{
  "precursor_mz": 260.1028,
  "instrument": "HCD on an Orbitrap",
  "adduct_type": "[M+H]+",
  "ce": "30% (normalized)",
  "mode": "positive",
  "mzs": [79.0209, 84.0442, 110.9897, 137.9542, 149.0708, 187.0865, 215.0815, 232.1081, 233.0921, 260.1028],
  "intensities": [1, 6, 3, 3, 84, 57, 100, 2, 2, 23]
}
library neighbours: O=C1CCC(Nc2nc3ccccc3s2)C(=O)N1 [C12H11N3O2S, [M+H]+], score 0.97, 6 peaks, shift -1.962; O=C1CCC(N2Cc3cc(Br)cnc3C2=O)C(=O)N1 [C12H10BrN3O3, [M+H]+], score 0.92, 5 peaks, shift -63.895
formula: C13H13N3O3
fragments: 215.0815 C12H11N2O2+, 187.0865 C11H11N2O+, 149.0708 C8H9N2O+, 84.0442 C4H6NO+
neutral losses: CH3NO (formamide (or NH3 + CO)) to 215.0815
smiles: Cc1ccc2oc(NC3CCC(=O)NC3=O)nc2c1
